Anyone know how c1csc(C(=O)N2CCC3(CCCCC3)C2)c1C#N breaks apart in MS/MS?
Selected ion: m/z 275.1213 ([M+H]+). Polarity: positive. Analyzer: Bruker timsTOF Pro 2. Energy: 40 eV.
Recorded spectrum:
productMz: [135.9855, 81.0697, 275.1214, 137.9879, 79.0540, 153.0120, 165.0121, 95.0853]
int: [1000, 288, 95, 80, 77, 76, 62, 43]
Collision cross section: 163.4
